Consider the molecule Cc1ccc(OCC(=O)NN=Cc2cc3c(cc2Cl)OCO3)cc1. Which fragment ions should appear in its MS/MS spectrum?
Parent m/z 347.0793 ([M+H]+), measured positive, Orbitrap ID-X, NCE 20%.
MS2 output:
30-100%: 121.0647 [C8H9O+] / 211.0269 [C9H8ClN2O2+] / 239.0219 [C10H8ClN2O3+] / 347.0792 [C17H16ClN2O4+]. 5-30%: 182.0004 [C8H5ClNO2+] / 199.0269 [C8H8ClN2O2+] / 240.0297 / 329.0687 [C17H14ClN2O3+].
